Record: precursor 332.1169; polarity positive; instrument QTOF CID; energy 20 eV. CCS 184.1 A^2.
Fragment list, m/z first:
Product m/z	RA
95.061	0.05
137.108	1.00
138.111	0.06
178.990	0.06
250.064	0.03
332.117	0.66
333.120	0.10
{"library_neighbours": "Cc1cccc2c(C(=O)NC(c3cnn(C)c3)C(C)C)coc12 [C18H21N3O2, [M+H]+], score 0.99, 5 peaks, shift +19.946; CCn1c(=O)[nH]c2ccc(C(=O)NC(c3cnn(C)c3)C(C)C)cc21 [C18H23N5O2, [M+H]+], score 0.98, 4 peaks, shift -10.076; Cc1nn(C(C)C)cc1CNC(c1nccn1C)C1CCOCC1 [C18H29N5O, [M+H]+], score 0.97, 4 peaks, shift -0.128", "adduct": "[M+H]+", "formula": "C17H18ClN3O2", "smiles": "c1cccc2oc(Cl)c(C(=O)NC(c3cnn(C)c3)C(C)C)c12"}
